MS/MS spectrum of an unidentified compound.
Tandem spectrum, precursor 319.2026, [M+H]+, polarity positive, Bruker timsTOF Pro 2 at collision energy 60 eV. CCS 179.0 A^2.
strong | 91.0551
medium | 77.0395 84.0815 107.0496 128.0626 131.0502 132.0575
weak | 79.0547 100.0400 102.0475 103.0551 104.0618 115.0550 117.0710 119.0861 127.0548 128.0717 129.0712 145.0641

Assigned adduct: [M+H]+. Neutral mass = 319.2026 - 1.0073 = 318.1953 Da.
Q: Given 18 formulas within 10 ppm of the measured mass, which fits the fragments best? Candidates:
C18H26N2O3 +3.1 ppm, 99%
C12H27N6O2P +6.3 ppm, 87%
C11H23FN8O2 +7.9 ppm, 89%
C13H24F2N6O -8.3 ppm, 87%
C23H26O -9.6 ppm, 93%
Fragment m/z 84.0815 (C5H10N+) is derivable from C18H26N2O3 only; C23H26O lacks the atoms for it.
Formula C18H26N2O3 matches the most product ion signal (+3.1 ppm, 7 rings plus double bonds).
How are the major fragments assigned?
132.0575 C9H8O+, loss of C9H19N2O2
107.0496 C7H7O+, loss of C11H20N2O2
91.0551 C7H7+, loss of C11H20N2O3; benzyl/tropylium
84.0815 C5H10N+, loss of C13H17NO3; tetrahydropyridinium (piperidine type)
77.0395 C6H5+, loss of C12H22N2O3; phenyl
Structural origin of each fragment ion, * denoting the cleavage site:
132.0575 *c1ccccc1OCC=C
91.0551 *Cc1ccccc1*
84.0815 *C1CCN(*)CC1
77.0395 *c1ccccc1*
Taken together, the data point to 4-ethoxy-N-{[2-(prop-2-en-1-yloxy)phenyl]methyl}piperidine-1-carboxamide (C18H26N2O3; C=CCOc1ccccc1CNC(=O)N1CCC(OCC)CC1).
